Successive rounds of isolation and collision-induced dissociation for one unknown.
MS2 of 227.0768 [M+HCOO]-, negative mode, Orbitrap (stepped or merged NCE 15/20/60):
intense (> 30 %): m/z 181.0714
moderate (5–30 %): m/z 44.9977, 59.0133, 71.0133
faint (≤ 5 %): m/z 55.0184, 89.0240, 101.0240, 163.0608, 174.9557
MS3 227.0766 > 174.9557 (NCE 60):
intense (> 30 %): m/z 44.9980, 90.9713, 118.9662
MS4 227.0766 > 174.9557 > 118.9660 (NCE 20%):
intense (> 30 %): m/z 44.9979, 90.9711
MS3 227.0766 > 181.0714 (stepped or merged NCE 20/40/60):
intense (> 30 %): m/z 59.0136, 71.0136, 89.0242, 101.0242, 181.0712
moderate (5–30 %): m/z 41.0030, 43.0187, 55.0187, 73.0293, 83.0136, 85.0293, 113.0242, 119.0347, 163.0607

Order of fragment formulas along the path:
C7H15O8- -(CH2O2)-> C6H13O6-
- Which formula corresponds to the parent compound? C6H14O6
- Class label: Organic oxygen compounds > Organooxygen compounds > Carbohydrates and carbohydrate conjugates
- Annotated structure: OCC(O)C(O)C(O)C(O)CO
